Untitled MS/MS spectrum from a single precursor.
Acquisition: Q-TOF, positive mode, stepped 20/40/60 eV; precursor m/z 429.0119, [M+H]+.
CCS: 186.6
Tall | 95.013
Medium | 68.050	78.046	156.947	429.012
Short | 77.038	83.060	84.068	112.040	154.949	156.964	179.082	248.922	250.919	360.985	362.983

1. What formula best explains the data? C16H17BrN2O5S
2. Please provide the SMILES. COc1ccc(Br)cc1S(=O)(=O)N1CCN(C(=O)c2ccco2)CC1
3. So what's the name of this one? 1-(5-bromo-2-methoxybenzenesulfonyl)-4-(furan-2-carbonyl)piperazine
